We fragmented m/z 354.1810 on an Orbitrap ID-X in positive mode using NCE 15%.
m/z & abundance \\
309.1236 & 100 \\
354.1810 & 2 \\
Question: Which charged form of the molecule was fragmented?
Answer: [M+H]+
Question: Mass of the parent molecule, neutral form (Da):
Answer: 353.1739
Question: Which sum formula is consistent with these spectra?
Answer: C20H23N3O3
Question: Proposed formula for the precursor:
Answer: C20H24N3O3+
Question: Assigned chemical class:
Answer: Organoheterocyclic compounds > Pyridines and derivatives > Phenylpyridines
Question: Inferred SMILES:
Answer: COc1cc(-c2cn(C)c(=O)c3cnccc23)cc(OC)c1CN(C)C
